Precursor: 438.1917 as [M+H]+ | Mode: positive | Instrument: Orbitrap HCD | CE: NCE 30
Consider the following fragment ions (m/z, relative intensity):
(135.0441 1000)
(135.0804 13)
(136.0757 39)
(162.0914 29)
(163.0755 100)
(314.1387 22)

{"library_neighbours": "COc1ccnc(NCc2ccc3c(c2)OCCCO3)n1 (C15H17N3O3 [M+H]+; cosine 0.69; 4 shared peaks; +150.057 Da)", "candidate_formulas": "C14H32FN3O9S (+0.2 ppm), C16H29F2N7OS2 (+0.3 ppm), C25H27NO6 (+1.3 ppm), C18H24F5N5O2 (-1.4 ppm), C19H36NO4PS2 (+4.8 ppm); 79 CHNOPSFCl formulas within 5 ppm", "formula": "C25H27NO6", "diagnostic_ions": "135.0441 = methylenedioxybenzyl or methoxybenzoyl", "smiles": "COc1ccc(OCC(O)CN(C(=O)c2ccc(OC)cc2)c2ccc(OC)cc2)cc1"}
